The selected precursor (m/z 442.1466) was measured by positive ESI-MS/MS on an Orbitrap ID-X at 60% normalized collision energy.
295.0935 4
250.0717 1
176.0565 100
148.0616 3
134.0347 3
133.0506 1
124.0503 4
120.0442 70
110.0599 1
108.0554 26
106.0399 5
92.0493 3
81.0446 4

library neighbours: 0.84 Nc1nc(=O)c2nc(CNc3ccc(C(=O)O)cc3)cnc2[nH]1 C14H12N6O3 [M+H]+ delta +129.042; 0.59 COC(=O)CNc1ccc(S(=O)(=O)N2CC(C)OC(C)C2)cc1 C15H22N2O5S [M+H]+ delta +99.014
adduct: [M+H]+
neutral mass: 441.1397
candidate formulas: C19H19N7O6 (-0.8 ppm), C12H28Cl2F2N7O2P (+1.4 ppm), C21H26Cl2FN3O2 (+1.6 ppm), C16H26ClF2N5O3S (-4.5 ppm); 113 CHNOPSFCl formulas within 5 ppm
formula: C19H19N7O6
fragments: 295.0935 C14H11N6O2+; 176.0565 C7H6N5O+; 148.0616 C6H6N5+; 120.0442 C7H6NO+; 92.0493 C6H6N+
class: Amino acids, peptides, and analogues
np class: Alkaloids > Pseudoalkaloids > pteridine alkaloids
smiles: c1cc(NCc2cnc3[nH]c(N)nc(=O)c3n2)ccc1C(=O)NC(CCC(=O)O)C(=O)O
name: 2-((4-((2-Amino-4-Oxo-1H-Pteridin-6-Yl)Methylamino)Benzoyl)Amino)Pentanedioic Acid
reported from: Arabidopsis thaliana, Angelica sinensis, Phaseolus vulgaris and 2 more
